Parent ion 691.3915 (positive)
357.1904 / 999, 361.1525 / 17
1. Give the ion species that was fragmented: [2M+Na]+
2. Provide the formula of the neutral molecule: C17H26N4O3
3. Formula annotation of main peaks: 357.1904 C17H26N4NaO3+
4. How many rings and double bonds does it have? 7
5. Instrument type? Bruker timsTOF Pro 2
6. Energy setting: 20/40/60 eV combined
7. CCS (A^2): 263.1
